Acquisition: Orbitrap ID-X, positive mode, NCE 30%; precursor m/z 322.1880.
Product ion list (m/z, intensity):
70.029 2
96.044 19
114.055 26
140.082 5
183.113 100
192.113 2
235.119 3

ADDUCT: [M+H]+
FORMULA: C15H23N5O3
SMILES: C1CC(Oc2ccc(N(C)C)nn2)CN1C(=O)N1CCOCC1
